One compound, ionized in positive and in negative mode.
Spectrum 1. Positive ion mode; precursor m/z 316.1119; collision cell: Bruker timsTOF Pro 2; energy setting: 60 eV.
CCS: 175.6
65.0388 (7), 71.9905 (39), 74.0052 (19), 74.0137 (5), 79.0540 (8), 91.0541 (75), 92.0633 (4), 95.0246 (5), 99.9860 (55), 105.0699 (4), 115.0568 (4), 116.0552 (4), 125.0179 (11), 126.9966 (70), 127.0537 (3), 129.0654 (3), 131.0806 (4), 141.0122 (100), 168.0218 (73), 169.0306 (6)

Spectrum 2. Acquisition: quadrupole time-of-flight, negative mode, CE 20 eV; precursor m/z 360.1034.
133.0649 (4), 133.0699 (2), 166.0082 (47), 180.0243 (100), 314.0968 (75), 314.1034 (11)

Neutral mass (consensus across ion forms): 315.1046 from 316.1119 as [M+H]+, 315.1052 from 360.1034 as [M+HCOO]-
FORMULA: C16H17N3O2S
FRAGMENTS: from the [M+HCOO]- precursor, 314.0968 C16H16N3O2S-; 180.0243 C7H6N3OS-; 166.0082 C6H4N3OS-; 133.0649 C9H9O-
SMILES: c1cccc(CCC(O)Cn2cnc3snc(C)c3c2=O)c1
